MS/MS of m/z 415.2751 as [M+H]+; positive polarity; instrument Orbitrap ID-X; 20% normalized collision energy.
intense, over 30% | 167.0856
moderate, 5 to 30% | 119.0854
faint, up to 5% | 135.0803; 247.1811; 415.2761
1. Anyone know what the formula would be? C28H34N2O
2. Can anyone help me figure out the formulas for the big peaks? 247.1811 C15H23N2O+, 167.0856 C13H11+, 119.0854 C9H11+
3. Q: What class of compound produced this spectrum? Benzene and substituted derivatives / Diphenylmethanes
4. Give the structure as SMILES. c1ccc(CCCN2CCN(CCOC(c3ccccc3)c3ccccc3)CC2)cc1
